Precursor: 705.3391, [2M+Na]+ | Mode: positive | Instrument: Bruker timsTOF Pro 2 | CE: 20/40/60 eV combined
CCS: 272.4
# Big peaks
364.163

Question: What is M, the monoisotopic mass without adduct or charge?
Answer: 341.1739
Question: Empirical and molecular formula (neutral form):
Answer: C19H23N3O3
